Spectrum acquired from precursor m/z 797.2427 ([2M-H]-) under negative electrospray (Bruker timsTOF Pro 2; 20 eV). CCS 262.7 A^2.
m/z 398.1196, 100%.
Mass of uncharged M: 399.1253
Which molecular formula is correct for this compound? C20H21N3O4S
Precursor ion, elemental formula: C40H41N6O8S2-
